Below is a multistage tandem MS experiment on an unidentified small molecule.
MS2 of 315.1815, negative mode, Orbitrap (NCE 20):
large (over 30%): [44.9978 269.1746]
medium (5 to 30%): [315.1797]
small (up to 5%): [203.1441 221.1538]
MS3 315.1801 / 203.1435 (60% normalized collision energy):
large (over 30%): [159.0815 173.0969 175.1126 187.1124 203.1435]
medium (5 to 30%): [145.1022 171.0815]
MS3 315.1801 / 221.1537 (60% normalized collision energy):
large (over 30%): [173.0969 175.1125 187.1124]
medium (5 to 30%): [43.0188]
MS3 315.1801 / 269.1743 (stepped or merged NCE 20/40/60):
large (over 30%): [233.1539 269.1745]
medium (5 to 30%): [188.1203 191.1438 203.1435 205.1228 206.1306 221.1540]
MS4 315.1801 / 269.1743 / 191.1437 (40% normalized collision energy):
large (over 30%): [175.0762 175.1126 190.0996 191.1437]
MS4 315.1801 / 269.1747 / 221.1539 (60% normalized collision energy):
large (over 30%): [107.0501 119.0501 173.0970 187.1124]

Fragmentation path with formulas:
C16H27O6-, minus C2H8O5 gives C14H19O-
C16H27O6-, minus C2H6O4 gives C14H21O2-
C16H27O6-, minus CH2O2 gives C15H25O4-, minus C2H6O3 gives C13H19O-
C16H27O6-, minus CH2O2 gives C15H25O4-, minus CH4O2 gives C14H21O2-
Adduct: [M+HCOO]-
Formula: C15H26O4
Class: Organic oxygen compounds > Organooxygen compounds > Alcohols and polyols
Np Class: Terpenoids; Sesquiterpenoids; Drimane sesquiterpenoids
Smiles: CC1(C)CCCC2(C)C1C(O)C=C(CO)C2(O)CO
Name: 12-Hydroxy-6-epi-albrassitriol
Main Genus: Aspergillus
